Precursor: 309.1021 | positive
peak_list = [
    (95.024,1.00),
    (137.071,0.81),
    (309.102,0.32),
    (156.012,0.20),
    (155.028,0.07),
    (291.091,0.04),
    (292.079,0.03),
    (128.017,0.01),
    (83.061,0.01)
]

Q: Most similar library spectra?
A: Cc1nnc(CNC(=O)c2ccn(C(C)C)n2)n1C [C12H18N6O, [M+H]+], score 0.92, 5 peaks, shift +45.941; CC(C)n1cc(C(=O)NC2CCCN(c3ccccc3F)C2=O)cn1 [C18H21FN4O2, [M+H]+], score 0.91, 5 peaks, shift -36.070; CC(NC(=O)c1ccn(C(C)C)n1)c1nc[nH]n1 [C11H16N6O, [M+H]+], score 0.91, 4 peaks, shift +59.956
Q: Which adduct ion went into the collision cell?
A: [M+H]+
Q: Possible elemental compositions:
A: C13H16N4O3S (+1.7 ppm), C8H17ClN8OS (+4.4 ppm), C12H19Cl2FN4 (-7.3 ppm); 54 CHNOPSFCl formulas within 10 ppm
Q: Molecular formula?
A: C13H16N4O3S
Q: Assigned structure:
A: Cc1nc(CNC(=O)c2ccn(C(C)C)n2)sc1C(=O)O
Q: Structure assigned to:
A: 4-methyl-2-({[1-(propan-2-yl)-1H-pyrazol-3-yl]formamido}methyl)-1,3-thiazole-5-carboxylic acid
Q: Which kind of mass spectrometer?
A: Bruker timsTOF Pro 2
Q: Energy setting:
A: stepped 20/40/60 eV
Q: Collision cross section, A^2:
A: 175.4
